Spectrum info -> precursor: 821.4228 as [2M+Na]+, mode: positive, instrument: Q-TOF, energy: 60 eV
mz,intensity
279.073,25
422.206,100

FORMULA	C22H29N3O4
